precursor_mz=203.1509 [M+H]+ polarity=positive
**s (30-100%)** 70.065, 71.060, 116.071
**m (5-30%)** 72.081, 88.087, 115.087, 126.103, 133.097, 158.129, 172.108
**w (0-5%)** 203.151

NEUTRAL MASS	202.1430
CANDIDATE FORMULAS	C8H18N4O2 (+3.2 ppm)
FORMULA	C8H18N4O2
FRAGMENTS	172.108 C7H14N3O2+; 158.129 C7H16N3O+; 133.097 C5H13N2O2+; 116.071 C5H10NO2+; 115.087 C5H11N2O+; 88.087 C3H10N3+; 71.060 C3H7N2+; 70.065 C4H8N+
CLASS	Organic acids and derivatives > Carboxylic acids and derivatives > Amino acids, peptides, and analogues
SMILES	CN=C(NC)NCCCC(N)C(=O)O
NAME	Symmetric dimethylarginine
INSTRUMENT	Orbitrap ID-X
COLLISION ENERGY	30% (normalized)
